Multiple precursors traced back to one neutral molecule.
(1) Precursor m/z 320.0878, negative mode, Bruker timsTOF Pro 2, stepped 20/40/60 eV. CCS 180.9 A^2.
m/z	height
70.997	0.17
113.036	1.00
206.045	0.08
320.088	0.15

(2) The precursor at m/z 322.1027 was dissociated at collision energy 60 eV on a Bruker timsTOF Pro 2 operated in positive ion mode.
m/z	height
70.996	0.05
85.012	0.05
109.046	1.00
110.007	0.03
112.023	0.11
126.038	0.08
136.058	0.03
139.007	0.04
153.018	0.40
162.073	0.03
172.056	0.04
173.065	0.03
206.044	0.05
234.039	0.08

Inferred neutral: 321.0951 from 320.0878 as [M-H]-, 321.0954 from 322.1027 as [M+H]+
Formula	C15H16FN3O2S
Fragments	from the [M+H]+ precursor, 234.039 C12H9FNOS+, 206.044 C11H9FNS+, 109.046 C7H6F+
Smiles	Cc1nc(Cc2ccc(F)cc2)sc1C(=O)NC(C)C(N)=O
